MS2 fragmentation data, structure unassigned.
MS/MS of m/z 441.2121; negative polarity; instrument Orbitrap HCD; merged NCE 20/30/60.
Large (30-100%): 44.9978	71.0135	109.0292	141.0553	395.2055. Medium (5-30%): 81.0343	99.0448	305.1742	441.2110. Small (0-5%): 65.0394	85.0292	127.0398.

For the [M+HCOO]- case the neutral comes to 441.2121 - 44.9982 = 396.2139 Da.
Within 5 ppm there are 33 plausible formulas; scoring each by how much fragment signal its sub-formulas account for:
C18H24N10O +1.1 ppm, 100%
C20H35F3S2 +1.7 ppm, 100%
C21H32O7 -2.3 ppm, 100%
Equal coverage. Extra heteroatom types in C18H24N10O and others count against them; C21H32O7 stands (-2.3 ppm, RDBE 6).
Assigned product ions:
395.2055 C21H31O7-, loss of formic acid from the adduct (CH2O2)
305.1742 C18H25O4-, loss of C4H8O5
141.0553 C7H9O3-, loss of C15H24O6
109.0292 C6H5O2-, loss of C16H28O7
81.0343 C5H5O-, loss of C17H28O8
71.0135 C3H3O2-, loss of C19H30O7
44.9978 CHO2-, loss of C21H32O7
Possible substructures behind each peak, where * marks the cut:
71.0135 *C(O)C(*)OC
Likely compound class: Organic oxygen compounds > Organooxygen compounds > Carbohydrates and carbohydrate conjugates
Note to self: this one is COC1OC(O)C2(CCC3(O2)C(C)CC2OC(=O)C4(C)CCCC3(C)C24)C1O, C21H32O7.
